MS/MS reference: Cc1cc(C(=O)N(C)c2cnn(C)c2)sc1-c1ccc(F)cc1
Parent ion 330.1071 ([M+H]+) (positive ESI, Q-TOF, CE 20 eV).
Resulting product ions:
110.0720 | 0.31
138.0667 | 0.56
219.0279 | 0.84
330.1079 | 1.00
CCS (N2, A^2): 177.6
